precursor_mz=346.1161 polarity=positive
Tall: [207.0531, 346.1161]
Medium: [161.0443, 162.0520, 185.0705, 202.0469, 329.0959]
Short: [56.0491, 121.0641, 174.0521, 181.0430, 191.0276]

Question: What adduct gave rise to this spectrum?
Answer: [M+Na]+
Question: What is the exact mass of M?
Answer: 323.1270
Question: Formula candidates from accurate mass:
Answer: C18H17N3O3 (-0.3 ppm), C11H17N9OS (-2.5 ppm), C11H23ClN5O2P (-2.8 ppm), C13H20F3N3OS (-3.2 ppm), C12H23Cl2N5O (-3.4 ppm); 21 CHNOPSFCl formulas within 5 ppm
Question: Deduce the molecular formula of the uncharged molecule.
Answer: C18H17N3O3
Question: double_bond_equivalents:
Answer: 12
Question: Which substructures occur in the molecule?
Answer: amide, benzene ring, pyridine
Question: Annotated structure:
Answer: Cc1cc(=O)c(OCC(=O)Nc2cccc3cccnc23)cn1C
Question: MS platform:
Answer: Orbitrap ID-X
Question: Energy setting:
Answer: stepped or merged NCE 20/30/60
